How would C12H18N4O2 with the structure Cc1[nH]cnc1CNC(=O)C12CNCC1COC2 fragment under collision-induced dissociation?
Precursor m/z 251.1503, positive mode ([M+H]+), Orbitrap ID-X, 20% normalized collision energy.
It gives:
m/z	intensidad
83.0603	6
95.0604	52
140.0707	2
157.0972	100
233.1401	2
251.1505	87
